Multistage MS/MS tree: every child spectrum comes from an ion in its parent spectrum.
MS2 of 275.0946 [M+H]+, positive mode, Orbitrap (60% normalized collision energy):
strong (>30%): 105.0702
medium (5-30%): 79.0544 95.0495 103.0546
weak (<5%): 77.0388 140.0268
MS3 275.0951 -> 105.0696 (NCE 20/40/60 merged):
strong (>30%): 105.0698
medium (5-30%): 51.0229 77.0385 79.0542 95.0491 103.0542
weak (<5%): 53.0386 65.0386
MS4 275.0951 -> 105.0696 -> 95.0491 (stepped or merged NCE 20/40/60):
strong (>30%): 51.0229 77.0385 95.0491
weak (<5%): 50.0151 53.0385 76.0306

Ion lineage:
C15H16ClN2O+ -(C7H7ClN2O)-> C8H9+
FORMULA	C15H15ClN2O
SMILES	c1(CNc2cc(C(N)=O)ccc2Cl)ccccc1C
